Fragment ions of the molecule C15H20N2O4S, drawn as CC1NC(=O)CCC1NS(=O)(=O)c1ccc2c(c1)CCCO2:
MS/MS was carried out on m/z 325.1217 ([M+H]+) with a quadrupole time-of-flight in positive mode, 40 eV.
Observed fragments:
# Intense [30-100%]
133.065 / 105.070 / 149.060
# Moderate [5-30%]
161.072 / 197.028 / 79.055 / 105.034 / 103.055 / 77.039
